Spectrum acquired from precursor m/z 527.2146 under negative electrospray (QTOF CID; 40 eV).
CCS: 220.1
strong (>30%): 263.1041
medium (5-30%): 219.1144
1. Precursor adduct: [2M-H]-
2. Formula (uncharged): C13H16N2O4
3. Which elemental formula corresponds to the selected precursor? C26H31N4O8-
4. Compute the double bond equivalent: 7
5. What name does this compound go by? rac-(2R,4R)-1-(5-hydroxypyridine-3-carbonyl)-2-methylpiperidine-4-carboxylic acid
6. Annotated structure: CC1CC(C(=O)O)CCN1C(=O)c1cncc(O)c1
